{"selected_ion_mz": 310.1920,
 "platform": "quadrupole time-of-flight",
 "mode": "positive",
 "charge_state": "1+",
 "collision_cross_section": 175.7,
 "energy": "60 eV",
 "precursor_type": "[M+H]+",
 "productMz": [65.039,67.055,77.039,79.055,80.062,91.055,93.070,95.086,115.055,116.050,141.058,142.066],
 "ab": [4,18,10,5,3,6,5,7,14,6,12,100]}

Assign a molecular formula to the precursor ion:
C19H24N3O+
Q: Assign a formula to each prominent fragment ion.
142.066 C10H8N+; 141.058 C10H7N+; 95.086 C7H11+; 77.039 C6H5+; 67.055 C5H7+
Top-ranked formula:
C19H23N3O
How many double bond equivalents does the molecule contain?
10
Substructure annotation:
urea; benzene ring; pyridine
What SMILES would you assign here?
c1ccnc2c(CNC(=O)N(C)C(C3CC3)C3CC3)cccc12
